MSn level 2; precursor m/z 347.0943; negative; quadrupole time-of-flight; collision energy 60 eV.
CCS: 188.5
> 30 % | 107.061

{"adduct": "[M+Cl]-", "formula": "C13H20N4O3S", "precursor_ion": "C13H20ClN4O3S-", "groups": "sulfonamide; urea; pyridine; pyrrolidine", "name": "3-[(1-methanesulfonylpyrrolidin-3-yl)methyl]-1-(3-methylpyridin-4-yl)urea", "smiles": "Cc1cnccc1NC(=O)NCC1CCN(S(C)(=O)=O)C1"}
